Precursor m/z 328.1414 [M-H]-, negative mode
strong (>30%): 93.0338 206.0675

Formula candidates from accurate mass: C16H19N5O3 (-0.3 ppm), C11H20ClN9O (+2.3 ppm), C11H22F3N5OS (-3.2 ppm), C13H20FN5O4 (-3.8 ppm), C13H25F2NO4S (+4.4 ppm); 20 CHNOPSFCl formulas within 5 ppm
Identify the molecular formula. C16H19N5O3
Calculate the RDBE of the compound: 10
What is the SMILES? Cc1cc(C(=O)N2CCCc3cnc(N4CCOCC4)nc32)no1
MS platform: Orbitrap ID-X
Collision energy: 60% (normalized)
